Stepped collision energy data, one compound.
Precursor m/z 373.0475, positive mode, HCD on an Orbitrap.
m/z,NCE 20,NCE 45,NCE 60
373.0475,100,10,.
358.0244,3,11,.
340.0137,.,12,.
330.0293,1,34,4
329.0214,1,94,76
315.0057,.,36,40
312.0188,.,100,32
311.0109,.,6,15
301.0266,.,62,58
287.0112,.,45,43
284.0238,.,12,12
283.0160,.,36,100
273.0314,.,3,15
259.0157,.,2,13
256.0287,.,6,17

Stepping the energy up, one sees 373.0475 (C19H14ClO6+) lose its lead to 283.0160 (C16H8ClO3+).
Question: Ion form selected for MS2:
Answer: [M+H]+
Question: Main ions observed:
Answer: 358.0244 C18H11ClO6+, 340.0137 C18H9ClO5+, 330.0293 C17H11ClO5+, 329.0214 C17H10ClO5+, 315.0057 C16H8ClO5+, 312.0188 C17H9ClO4+, 311.0109 C17H8ClO4+, 301.0266 C16H10ClO4+
Question: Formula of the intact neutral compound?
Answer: C19H13ClO6
Question: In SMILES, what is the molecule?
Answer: COc1c(Cl)ccc2oc3cc4c(c(OC)c3c(=O)c12)C1C=COC1O4
Question: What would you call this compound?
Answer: Austocystin A
